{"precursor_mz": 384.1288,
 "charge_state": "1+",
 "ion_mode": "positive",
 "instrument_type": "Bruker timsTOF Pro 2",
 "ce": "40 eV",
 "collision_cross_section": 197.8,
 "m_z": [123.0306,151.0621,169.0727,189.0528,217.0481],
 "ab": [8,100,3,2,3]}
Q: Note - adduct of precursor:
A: [M+H]+
Q: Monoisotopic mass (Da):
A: 383.1205
Q: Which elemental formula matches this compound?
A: C16H16F3N5O3
Q: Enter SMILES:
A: COC(=O)c1ccc(C(NC(=O)c2nc3n(n2)CCCN3)C(F)(F)F)cc1
